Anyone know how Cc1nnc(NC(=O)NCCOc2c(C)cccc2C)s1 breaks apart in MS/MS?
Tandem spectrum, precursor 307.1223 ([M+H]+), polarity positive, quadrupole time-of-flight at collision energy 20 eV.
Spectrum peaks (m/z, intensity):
75.0018 2
112.0760 3
116.0280 100 C3H6N3S+
129.0480 2
142.0073 29 C4H4N3OS+
166.1229 44 C10H16NO+
182.1179 6
185.0497 8 C6H9N4OS+
240.1166 5
307.1227 6 C14H19N4O2S+
